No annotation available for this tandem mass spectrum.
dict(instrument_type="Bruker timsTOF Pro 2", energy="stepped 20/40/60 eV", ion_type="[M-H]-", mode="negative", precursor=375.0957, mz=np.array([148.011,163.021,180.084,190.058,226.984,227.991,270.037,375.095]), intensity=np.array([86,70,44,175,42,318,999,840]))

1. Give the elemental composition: C17H20N4O2S2
2. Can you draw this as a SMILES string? CCCn1c(SCCc2ccncc2)nc2cc(S(N)(=O)=O)ccc21
